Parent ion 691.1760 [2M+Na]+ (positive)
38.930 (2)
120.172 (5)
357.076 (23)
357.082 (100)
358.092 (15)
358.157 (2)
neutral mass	334.0929
formula	C17H13F3N2O2
instrument	Bruker timsTOF Pro 2
collision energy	20/40/60 eV combined
ccs	291.4
